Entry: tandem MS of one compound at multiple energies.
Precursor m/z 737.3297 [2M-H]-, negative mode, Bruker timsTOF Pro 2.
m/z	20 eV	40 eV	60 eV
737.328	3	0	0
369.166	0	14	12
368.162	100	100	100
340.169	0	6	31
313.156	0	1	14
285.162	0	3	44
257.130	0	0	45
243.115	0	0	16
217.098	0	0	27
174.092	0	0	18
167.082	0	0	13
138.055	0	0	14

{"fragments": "368.162 C20H22N3O4-, 285.162 C17H21N2O2-, 257.130 C15H17N2O2-, 243.115 C14H15N2O2-, 217.098 C12H13N2O2-, 174.092 C11H12NO-, 167.082 C8H11N2O2-, 138.055 C7H8NO2-", "formula": "C20H23N3O4", "smiles": "O=C(C1CCCN1C(=O)c1ccccc1)N1CCC(c2cc(O)no2)CC1", "name": "5-{1-[(2R)-1-benzoylpyrrolidine-2-carbonyl]piperidin-4-yl}-1,2-oxazol-3-ol"}
